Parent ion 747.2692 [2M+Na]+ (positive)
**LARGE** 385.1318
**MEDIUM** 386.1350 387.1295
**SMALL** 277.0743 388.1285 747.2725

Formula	C17H22N4O3S
Instrument	Bruker timsTOF Pro 2
Collision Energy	20/40/60 eV combined
Ccs	258.1
